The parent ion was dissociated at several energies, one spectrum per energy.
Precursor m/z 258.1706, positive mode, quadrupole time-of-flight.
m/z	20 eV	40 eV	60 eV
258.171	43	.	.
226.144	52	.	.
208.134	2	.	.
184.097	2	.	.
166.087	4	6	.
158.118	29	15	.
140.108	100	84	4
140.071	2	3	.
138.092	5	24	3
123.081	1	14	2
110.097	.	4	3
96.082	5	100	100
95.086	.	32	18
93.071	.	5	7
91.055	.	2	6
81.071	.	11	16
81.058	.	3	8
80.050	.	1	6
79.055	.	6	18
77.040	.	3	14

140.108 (C8H14NO+) rules the low-energy spectrum, and 96.082 (C6H10N+) rules the high-energy one.
Q: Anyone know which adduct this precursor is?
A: [M+H]+
Q: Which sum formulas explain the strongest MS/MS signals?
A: 226.144 C12H20NO3+; 158.118 C8H16NO2+; 140.108 C8H14NO+; 138.092 C8H12NO+; 123.081 C8H11O+; 96.082 C6H10N+; 95.086 C7H11+; 81.071 C6H9+
Q: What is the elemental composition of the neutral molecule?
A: C13H23NO4
Q: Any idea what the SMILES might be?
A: COC(C)CC(=O)N1CCCC(CCC(=O)O)C1
